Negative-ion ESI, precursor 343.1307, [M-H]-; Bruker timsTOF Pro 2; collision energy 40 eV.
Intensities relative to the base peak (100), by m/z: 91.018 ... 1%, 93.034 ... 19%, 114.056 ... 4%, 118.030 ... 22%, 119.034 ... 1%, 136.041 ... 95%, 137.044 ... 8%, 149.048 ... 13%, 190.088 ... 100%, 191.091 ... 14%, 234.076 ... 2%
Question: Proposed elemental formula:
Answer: C18H20N2O5
Question: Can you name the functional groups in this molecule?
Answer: carboxylic acid, amide, benzene ring, pyrrolidine
Question: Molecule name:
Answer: 1-{2-[(3,5-dimethyl-1,2-oxazol-4-yl)methoxy]benzoyl}pyrrolidine-3-carboxylic acid
Question: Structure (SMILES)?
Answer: Cc1noc(C)c1COc1ccccc1C(=O)N1CCC(C(=O)O)C1
